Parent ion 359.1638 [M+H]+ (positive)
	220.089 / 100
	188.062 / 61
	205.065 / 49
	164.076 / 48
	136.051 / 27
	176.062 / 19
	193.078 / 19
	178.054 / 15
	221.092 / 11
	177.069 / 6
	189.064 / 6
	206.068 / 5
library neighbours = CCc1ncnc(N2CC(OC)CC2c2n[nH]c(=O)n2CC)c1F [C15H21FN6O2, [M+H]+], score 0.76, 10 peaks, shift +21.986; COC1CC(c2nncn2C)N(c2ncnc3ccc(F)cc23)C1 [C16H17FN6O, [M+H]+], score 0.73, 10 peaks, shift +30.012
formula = C17H19FN6O2
fragments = 220.089 C11H11FN3O+; 188.062 C10H7FN3+; 176.062 C9H7FN3+; 136.051 C6H6N3O+
groups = methoxy, benzene ring, pyrrolidine, pyrimidine, aryl fluoride
smiles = Fc1ccc2ncnc(N3CC(OC)CC3c3n[nH]c(=O)n3CC)c2c1
name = 4-ethyl-3-[(2S,4S)-1-(6-fluoroquinazolin-4-yl)-4-methoxypyrrolidin-2-yl]-4,5-dihydro-1H-1,2,4-triazol-5-one
instrument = Bruker timsTOF Pro 2
collision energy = 40 eV
ccs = 184.1
